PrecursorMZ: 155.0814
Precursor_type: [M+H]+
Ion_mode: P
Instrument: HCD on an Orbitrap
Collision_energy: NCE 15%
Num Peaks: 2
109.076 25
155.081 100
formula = C7H10N2O2
smiles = Cc1nn(C)cc1CC(=O)O
name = (1,3-dimethyl-1H-pyrazol-4-yl)acetic acid
